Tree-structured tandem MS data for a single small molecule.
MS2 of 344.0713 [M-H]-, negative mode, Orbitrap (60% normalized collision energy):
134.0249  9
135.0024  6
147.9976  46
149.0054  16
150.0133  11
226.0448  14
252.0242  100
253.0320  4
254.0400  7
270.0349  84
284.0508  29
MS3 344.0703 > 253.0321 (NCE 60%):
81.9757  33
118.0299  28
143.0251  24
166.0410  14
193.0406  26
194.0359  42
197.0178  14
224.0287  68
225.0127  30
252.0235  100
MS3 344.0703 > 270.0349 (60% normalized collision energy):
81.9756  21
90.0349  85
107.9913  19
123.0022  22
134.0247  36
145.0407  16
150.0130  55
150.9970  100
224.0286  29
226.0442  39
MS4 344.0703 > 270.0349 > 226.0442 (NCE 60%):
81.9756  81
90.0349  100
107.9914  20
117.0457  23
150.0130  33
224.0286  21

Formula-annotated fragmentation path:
C16H14N3O4S- -(C3H6O2)-> C13H8N3O2S- -(CO2)-> C12H8N3S-
Molecular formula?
C16H15N3O4S
SMILES:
COc1ccc(CNc2ncnc3c(C(=O)O)csc23)c(OC)c1
